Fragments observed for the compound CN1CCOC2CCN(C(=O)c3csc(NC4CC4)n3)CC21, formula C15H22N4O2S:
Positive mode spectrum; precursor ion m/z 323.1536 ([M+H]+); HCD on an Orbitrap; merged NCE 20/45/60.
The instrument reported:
strong (>30%): 140.1069 [C8H14NO+] 185.0379 323.1536 [C15H23N4O2S+]
medium (5-30%): 58.0650 [C3H8N+] 73.0103 88.0212 88.0755 [C4H10NO+] 248.0852 [C12H14N3OS+]
weak (<5%): 70.0649 [C4H8N+] 114.0913 [C6H12NO+] 139.0322 [C6H7N2S+] 141.0480 [C6H9N2S+]
